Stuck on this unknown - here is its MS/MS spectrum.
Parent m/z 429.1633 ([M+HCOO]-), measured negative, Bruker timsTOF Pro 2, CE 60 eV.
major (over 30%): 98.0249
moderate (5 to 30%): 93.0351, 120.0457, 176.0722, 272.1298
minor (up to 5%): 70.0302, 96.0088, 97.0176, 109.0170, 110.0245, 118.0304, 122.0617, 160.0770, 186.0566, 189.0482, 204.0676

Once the [M+HCOO]- adduct is accounted for, M = 429.1633 - 44.9982 = 384.1651 Da.
94 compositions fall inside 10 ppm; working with C19H23F3N2O3 (-2.6 ppm; RDBE 8).
Peak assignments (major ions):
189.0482 C7H7F2N2O2-, loss of C13H17FO3
176.0722 C10H10NO2-, loss of C10H14F3NO3
122.0617 C7H8NO-, loss of C13H16F3NO4
120.0457 C7H6NO-, loss of C13H18F3NO4
110.0245 C5H4NO2-, loss of C15H20F3NO3
98.0249 C4H4NO2-, loss of C16H20F3NO3
93.0351 C6H5O-, loss of C14H19F3N2O4
Q: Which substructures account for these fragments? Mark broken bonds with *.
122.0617 *NCc1ccccc1O*
120.0457 *NCc1ccccc1O*
110.0245 *C(=O)C1CC(=O)N(*)C1
93.0351 *Oc1ccccc1*
Answer: C19H23F3N2O3, O=C(NCc1ccccc1OC1CCCC1)C1CC(=O)N(CC(F)(F)F)C1
